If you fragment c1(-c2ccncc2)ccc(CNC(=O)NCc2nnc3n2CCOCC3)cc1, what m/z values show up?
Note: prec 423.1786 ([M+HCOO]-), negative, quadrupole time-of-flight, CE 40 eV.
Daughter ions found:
**short [0-5%]** 96.057 [C4H6N3-]
**medium [5-30%]** 95.049
**tall [30-100%]** 226.099 [C13H12N3O-]	167.094 [C7H11N4O-]	137.083 [C6H9N4-]
Collision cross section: 202.9
